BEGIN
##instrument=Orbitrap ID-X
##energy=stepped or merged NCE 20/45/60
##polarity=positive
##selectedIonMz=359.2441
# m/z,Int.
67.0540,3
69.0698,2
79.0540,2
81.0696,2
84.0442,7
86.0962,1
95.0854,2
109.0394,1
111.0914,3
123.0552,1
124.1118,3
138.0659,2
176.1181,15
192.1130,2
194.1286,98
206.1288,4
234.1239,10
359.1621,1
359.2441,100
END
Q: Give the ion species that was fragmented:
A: [M+H]+
Q: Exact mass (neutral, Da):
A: 358.2369
Q: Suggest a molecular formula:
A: C20H30N4O2
Q: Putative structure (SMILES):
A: Cc1cc(=O)n(CC(=O)NCCC2=CCCCC2)c(N2CCCCC2)n1
Q: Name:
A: N-[2-(CYCLOHEX-1-EN-1-YL)ETHYL]-2-[4-METHYL-6-OXO-2-(PIPERIDIN-1-YL)-1,6-DIHYDROPYRIMIDIN-1-YL]ACETAMIDE
